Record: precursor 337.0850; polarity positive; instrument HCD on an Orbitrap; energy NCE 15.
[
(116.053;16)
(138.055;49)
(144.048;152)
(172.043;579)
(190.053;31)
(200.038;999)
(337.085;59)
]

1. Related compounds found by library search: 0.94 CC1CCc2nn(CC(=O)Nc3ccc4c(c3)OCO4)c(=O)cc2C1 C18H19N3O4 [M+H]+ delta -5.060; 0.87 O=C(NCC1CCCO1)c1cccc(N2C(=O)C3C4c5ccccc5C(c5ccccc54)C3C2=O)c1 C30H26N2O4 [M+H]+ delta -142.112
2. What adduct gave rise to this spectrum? [M+H]+
3. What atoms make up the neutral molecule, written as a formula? C15H16N2O5S
4. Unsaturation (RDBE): 9
5. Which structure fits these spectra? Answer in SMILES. CC1SC(C)C(=O)N(CC(=O)Nc2ccc3c(c2)OCO3)C1=O
